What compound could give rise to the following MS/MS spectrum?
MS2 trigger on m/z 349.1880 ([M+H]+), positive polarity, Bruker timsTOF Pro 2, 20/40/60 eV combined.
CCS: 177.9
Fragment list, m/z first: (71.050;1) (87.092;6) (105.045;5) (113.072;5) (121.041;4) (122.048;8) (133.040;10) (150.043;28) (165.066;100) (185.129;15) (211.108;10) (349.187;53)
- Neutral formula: C17H24N4O4
- Compound: N-(6-methoxy-2-methylpyridin-3-yl)-4-(oxolane-2-carbonyl)piperazine-1-carboxamide
- Inferred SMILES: COc1ccc(NC(=O)N2CCN(C(=O)C3CCCO3)CC2)c(C)n1
